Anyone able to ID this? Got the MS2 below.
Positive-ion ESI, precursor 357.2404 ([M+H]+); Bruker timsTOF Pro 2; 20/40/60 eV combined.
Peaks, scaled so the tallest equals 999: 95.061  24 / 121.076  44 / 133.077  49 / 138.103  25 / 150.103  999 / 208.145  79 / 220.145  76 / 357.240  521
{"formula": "C19H28N6O", "smiles": "CCc1nc(C)cc(NCC2CCC(=O)N(CC)C2c2cnn(C)c2)n1"}
